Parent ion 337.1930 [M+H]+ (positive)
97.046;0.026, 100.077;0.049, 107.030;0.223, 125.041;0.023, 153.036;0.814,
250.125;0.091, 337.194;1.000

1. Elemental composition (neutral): C18H25FN2O3
2. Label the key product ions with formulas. 250.125 C14H17FNO2+; 153.036 C8H6FO2+; 107.030 C7H4F+
3. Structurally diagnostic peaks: 100.077 = methylene-morpholinium
4. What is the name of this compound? (2-fluoro-4-{3-[(morpholin-4-yl)methyl]piperidine-1-carbonyl}phenyl)methanol
5. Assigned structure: c1(CO)ccc(C(=O)N2CCCC(CN3CCOCC3)C2)cc1F
6. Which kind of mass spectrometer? Bruker timsTOF Pro 2
7. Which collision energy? 20/40/60 eV combined
8. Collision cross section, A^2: 180.5
